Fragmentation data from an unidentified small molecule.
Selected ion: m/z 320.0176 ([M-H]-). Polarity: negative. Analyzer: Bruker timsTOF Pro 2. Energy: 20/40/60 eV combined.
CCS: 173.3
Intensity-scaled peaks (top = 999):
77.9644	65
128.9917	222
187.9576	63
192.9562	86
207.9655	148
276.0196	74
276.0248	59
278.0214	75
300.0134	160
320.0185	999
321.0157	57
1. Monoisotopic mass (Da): 321.0238
2. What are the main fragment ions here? 300.0134 C12H11ClNO4S-, 207.9655 C6H4ClFNO2S-, 192.9562 C6H3ClFO2S-, 128.9917 C6H3ClF-, 77.9644 NO2S-
3. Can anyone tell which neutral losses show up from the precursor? FH (hydrogen fluoride) to 300.0134
4. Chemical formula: C12H13ClFNO4S
5. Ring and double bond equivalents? 6
6. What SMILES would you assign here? O=C(O)C1CCN(S(=O)(=O)c2c(F)cccc2Cl)CC1
7. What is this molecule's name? 1-(2-chloro-6-fluorobenzenesulfonyl)piperidine-4-carboxylic acid
